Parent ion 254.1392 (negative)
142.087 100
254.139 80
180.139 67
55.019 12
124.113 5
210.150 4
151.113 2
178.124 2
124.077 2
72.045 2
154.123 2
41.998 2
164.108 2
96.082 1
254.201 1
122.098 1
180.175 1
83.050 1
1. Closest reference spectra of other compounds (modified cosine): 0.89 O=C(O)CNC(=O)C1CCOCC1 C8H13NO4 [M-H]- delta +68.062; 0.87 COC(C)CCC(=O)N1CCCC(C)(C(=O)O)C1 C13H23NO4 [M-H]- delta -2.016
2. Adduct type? [M-H]-
3. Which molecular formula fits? C13H21NO4
4. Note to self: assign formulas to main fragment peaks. 210.150 C12H20NO2-; 180.139 C11H18NO-; 142.087 C7H12NO2-; 124.113 C8H14N-; 55.019 C3H3O-
5. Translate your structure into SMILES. CC1CCCN(C(=O)C2CCCOC2)C1C(=O)O
6. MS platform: Orbitrap ID-X, MSn scans merged into one pseudo-MS2
7. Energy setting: stepped or merged NCE 20/30/40/60
